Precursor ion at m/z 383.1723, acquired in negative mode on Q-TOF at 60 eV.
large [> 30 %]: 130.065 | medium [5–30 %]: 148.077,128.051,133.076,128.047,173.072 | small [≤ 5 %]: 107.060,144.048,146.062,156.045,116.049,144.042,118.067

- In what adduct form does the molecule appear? [M+HCOO]-
- Deduce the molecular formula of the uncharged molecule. C19H22N4O2
- functional_groups: alcohol; urea; benzene ring; pyrimidine
- Proposed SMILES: O=C(NCCc1cnc(C2CC2)nc1)NC1c2ccccc2CC1O
